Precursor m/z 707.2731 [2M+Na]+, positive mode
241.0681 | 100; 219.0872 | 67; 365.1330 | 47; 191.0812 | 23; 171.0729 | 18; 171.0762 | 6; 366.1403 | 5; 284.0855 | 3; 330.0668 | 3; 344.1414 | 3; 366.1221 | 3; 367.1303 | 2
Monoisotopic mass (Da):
342.1416
Formula:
C14H17F3N6O
Which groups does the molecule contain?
tertiary amine, trifluoromethyl
Annotated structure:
FC(F)(F)Cc1nnc2n1CCN(Cc1noc(C3CCC3)n1)C2
Which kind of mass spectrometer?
Bruker timsTOF Pro 2
CE:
60 eV
Collision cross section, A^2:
271.3
